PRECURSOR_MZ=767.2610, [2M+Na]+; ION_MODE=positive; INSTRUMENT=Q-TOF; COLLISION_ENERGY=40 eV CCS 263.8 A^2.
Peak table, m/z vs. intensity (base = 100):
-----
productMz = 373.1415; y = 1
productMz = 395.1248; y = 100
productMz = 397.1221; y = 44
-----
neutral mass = 372.1353
formula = C19H21ClN4O2
